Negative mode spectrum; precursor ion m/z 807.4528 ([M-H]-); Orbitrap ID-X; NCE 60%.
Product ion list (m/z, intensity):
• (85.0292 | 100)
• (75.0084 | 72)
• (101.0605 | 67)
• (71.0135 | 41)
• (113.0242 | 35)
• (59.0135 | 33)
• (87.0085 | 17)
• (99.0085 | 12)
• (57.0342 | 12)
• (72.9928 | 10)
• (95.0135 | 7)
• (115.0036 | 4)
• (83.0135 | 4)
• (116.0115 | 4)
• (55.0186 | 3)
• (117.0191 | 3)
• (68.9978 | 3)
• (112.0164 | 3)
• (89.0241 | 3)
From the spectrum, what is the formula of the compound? C43H68O14. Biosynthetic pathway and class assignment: Terpenoids / Triterpenoids / Oleanane triterpenoids. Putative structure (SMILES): CCC(C)C(=O)OC1C(O)C2(COC(C)=O)C(O)CC3(C)C(=CCC4C5(C)CCC(OC6OC(C(=O)O)C(O)C(O)C6O)C(C)(CO)C5CCC43C)C2CC1(C)C. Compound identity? Gymnemic acid II. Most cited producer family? Apocynaceae.
